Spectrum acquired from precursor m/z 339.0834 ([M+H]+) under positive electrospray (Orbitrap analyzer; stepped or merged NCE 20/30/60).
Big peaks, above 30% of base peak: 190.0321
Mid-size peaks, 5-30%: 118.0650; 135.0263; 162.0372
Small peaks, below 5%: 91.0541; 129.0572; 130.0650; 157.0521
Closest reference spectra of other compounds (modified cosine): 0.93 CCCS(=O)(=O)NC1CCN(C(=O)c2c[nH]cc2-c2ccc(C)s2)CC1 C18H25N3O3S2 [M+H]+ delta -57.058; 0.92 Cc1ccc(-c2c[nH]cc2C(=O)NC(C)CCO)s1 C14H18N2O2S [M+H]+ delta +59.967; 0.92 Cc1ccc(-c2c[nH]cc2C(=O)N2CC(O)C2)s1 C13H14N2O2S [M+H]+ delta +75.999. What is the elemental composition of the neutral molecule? C15H18N2O3S2. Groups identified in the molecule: amide, sulfone, pyrrolidine, thiophene. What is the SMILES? Cc1ccc(-c2c[nH]cc2C(=O)N2CCC(S(C)(=O)=O)C2)s1.
